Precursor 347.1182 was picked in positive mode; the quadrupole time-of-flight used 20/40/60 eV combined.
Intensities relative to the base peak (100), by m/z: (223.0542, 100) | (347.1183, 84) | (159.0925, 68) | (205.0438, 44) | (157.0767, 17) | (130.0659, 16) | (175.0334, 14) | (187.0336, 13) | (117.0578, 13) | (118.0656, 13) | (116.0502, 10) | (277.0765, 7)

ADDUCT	[M+H]+
FORMULA	C16H18N4O3S
SMILES	Cc1ccccc1-n1ccnc1S(=O)(=O)Cc1noc(C(C)C)n1
